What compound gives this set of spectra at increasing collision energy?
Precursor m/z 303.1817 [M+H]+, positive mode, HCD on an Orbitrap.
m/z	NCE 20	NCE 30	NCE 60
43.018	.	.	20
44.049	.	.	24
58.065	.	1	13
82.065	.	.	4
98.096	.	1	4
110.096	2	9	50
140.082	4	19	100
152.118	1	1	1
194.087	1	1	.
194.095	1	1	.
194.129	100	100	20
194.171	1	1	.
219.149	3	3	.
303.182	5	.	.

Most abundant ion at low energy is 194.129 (C10H16N3O+); at high energy it is 140.082 (C6H10N3O+).
Major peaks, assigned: 194.129 C10H16N3O+; 140.082 C6H10N3O+; 110.096 C7H12N+; 58.065 C3H8N+; 44.049 C2H6N+; 43.018 C2H3O+
Molecular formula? C16H22N4O2
Best-matching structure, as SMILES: Cc1cccc(OCC2CCCN(Cc3noc(C)n3)C2)n1
